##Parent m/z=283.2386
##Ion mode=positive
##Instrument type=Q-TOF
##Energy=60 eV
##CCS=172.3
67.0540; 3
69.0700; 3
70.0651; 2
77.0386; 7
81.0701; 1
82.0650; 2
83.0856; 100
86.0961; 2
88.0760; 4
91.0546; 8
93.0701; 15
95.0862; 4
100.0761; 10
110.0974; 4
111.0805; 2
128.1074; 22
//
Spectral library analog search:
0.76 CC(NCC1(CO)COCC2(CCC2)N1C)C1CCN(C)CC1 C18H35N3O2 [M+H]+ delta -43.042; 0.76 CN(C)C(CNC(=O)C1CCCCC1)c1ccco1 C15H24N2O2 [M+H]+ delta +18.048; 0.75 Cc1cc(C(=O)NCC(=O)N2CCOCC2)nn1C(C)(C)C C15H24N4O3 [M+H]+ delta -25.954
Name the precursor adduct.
[M+H]+
What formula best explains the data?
C16H30N2O2
Assign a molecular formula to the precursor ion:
C16H31N2O2+
Main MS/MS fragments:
128.1074 C7H14NO+; 93.0701 C7H9+; 83.0856 C6H11+
Peaks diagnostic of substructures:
100.0761 = methylene-morpholinium
Deduced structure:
CC(C)C(CNC(=O)C1CCCCC1)N1CCOCC1
